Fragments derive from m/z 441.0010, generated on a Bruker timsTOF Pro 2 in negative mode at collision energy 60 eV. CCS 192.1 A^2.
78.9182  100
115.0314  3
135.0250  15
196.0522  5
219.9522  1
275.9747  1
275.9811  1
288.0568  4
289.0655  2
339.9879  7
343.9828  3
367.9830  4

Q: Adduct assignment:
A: [M-H]-
Q: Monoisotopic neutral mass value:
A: 442.0077
Q: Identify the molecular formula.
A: C19H12BrFN4O3
Q: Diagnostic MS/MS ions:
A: 78.9182 = bromide
Q: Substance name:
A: 3-[10-bromo-3-(4-fluorophenyl)-2-oxo-2H-[1,2,4]triazino[2,3-c]quinazolin-6-yl]propanoic acid
Q: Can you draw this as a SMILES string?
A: Brc1ccc2nc(CCC(=O)O)n3nc(-c4ccc(F)cc4)c(=O)nc3c2c1
